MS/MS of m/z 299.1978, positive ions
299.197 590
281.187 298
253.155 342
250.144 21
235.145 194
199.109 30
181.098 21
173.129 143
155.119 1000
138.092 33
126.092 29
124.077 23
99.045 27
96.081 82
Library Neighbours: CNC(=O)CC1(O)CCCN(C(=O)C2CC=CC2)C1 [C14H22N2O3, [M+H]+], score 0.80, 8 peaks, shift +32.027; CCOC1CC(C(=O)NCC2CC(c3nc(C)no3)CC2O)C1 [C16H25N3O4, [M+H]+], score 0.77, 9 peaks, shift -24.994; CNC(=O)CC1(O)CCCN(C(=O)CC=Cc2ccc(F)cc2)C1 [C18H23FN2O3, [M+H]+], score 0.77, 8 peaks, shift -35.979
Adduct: [M+H]+
Candidate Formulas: C15H26N2O4 (+4.2 ppm), C10H27ClN6O2 (+7.1 ppm), C16H27FN2S (+8.8 ppm), C20H26O2 (-9.2 ppm); 16 CHNOPSFCl formulas within 10 ppm
Formula: C15H26N2O4
Fragments: 281.187 C15H25N2O3+, 253.155 C13H21N2O3+, 155.119 C8H15N2O+
Neutral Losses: H2O (water) to 281.187; C2H6O (ethanol) to 253.155
Smiles: CCOC1CC(C(=O)N2CCCC(O)(CC(=O)NC)C2)C1
Instrument: Bruker timsTOF Pro 2
Collision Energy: 20 eV
